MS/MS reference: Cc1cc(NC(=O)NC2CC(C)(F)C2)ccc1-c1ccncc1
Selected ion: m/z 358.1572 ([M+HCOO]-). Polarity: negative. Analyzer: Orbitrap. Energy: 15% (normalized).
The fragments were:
44.998|5.5 183.093|28.3[C12H11N2-] 292.146|4.9[C18H18N3O-] 312.152|100.0[C18H19FN3O-] 358.157|2.0
